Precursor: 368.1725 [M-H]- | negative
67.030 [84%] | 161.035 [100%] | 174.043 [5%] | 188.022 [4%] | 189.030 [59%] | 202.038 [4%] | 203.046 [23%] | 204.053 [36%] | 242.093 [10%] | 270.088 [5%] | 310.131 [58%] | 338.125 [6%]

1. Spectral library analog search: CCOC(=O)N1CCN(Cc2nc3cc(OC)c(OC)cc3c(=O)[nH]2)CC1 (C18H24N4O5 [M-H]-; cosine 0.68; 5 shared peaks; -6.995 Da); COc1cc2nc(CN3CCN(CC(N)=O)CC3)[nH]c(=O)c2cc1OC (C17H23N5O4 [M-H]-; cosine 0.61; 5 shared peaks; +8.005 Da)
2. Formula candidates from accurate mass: C19H23N5O3 (-0.8 ppm), C10H25FN9O3P (-1.1 ppm), C15H27F3N3O2P (+1.3 ppm), C14H32ClN5S2 (+2.7 ppm), C14H26F3N5OS (-3.4 ppm); 25 CHNOPSFCl formulas within 5 ppm
3. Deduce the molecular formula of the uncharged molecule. C19H23N5O3
4. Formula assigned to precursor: C19H22N5O3-
5. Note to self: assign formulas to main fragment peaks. 310.131 C16H16N5O2-; 203.046 C10H7N2O3-; 189.030 C9H5N2O3-; 161.035 C8H5N2O2-; 67.030 C3H3N2-
6. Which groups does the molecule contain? methoxy; tertiary amine; benzene ring; piperidine; imidazole; pyrimidine
7. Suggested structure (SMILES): COc1cc2nc(CN3CCCC(n4ccnc4)C3)[nH]c(=O)c2cc1OC
8. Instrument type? Orbitrap ID-X
9. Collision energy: NCE 60%
